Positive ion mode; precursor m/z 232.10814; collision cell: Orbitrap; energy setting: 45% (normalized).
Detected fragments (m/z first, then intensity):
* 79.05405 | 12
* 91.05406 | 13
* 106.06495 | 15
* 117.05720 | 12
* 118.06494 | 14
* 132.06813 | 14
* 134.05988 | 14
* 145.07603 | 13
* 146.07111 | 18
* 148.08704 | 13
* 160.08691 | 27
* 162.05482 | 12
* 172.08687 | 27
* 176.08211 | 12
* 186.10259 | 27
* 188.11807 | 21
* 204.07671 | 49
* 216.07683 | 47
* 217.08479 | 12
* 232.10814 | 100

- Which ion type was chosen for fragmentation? [M+H]+
- Give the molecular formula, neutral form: C12H13N3O2
- Top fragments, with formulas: 216.07683 C11H10N3O2+, 204.07671 C10H10N3O2+, 188.11807 C11H14N3+, 186.10259 C11H12N3+, 172.08687 C10H10N3+, 160.08691 C9H10N3+, 148.08704 C8H10N3+, 146.07111 C8H8N3+
- Substructures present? carboxylic acid, pyridine, pyrazole
- Compound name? 6-cyclopropyl-1,3-dimethyl-1H-pyrazolo[3,4-b]pyridine-4-carboxylic acid
- Putative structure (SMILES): Cc1nn(C)c2nc(C3CC3)cc(C(=O)O)c12
